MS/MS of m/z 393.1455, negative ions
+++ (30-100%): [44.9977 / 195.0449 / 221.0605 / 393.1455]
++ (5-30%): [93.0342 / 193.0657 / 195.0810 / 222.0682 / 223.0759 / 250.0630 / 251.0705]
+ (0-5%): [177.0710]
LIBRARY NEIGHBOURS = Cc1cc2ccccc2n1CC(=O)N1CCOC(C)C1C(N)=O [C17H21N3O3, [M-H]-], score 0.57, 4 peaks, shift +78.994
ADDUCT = [M-H]-
FORMULA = C22H22N2O5
PRECURSOR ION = C22H21N2O5-
SMILES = CN(C)CCN1C(=O)C(=O)C(=C(O)c2ccccc2)C1c1ccc2c(c1)OCO2
INSTRUMENT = Orbitrap ID-X
COLLISION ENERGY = NCE 20/45/60 merged
